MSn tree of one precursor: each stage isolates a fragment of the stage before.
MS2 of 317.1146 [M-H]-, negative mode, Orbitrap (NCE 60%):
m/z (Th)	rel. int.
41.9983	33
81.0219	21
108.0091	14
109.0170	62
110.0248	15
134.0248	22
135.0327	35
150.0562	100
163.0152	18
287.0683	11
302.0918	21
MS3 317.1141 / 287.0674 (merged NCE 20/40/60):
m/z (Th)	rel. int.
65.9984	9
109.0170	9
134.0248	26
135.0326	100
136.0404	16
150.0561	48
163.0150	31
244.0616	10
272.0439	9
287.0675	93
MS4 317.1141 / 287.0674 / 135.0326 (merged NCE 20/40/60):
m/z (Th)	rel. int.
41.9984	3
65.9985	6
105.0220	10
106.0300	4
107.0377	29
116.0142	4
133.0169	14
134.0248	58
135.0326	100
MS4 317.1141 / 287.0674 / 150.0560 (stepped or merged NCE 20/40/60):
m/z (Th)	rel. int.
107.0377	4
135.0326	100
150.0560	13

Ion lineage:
C16H17N2O5-, minus C2H6 gives C14H11N2O5-, minus C7H6NO3 gives C7H5NO2-
C16H17N2O5-, minus C2H6 gives C14H11N2O5-, minus C6H3NO3 gives C8H8NO2-
Q: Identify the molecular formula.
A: C16H18N2O5
Q: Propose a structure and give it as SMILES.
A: O(C)c1cc(CNC(=O)c2cc(=O)c(OC)c[nH]2)ccc1OC
